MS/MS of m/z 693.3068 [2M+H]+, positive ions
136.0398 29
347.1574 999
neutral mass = 346.1493
formula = C19H20F2N2O2
smiles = Cc1cc(C(=O)N2CCC(Cc3ccc(F)c(F)c3)CC2)cc(O)n1
instrument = Bruker timsTOF Pro 2
collision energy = 60 eV
ccs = 253.1
